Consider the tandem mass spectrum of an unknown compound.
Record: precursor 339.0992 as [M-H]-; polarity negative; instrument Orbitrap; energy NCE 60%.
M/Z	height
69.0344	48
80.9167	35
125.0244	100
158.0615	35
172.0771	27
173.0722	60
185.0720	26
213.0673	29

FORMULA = C18H16N2O5
GROUPS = amide, benzene ring, pyridine
SMILES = c1oc(C)cc(=O)c1OCC(=O)Nc1ccc2c(C)cc(=O)[nH]c2c1
